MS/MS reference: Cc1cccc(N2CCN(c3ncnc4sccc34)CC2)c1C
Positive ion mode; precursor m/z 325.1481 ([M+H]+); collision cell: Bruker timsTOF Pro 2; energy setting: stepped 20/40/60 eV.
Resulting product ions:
m/z	height
325.1491	100
178.0440	35
151.0330	26
137.0173	23
204.0594	7
132.0812	6
148.1126	5
133.0886	5
131.0734	5
110.0063	5
134.0065	4
